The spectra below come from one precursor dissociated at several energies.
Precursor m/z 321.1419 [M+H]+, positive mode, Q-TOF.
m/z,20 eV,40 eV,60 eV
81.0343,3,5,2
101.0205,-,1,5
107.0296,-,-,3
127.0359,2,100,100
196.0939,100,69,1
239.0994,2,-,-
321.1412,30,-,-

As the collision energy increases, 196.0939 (C11H12F2N+) gives way to 127.0359 (C7H5F2+) as the dominant ion.
Q: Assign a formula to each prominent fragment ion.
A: 196.0939 C11H12F2N+; 127.0359 C7H5F2+
Q: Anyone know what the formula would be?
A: C17H18F2N2O2
Q: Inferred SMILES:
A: O=C(NCc1ccco1)C1CCCN1Cc1cccc(F)c1F
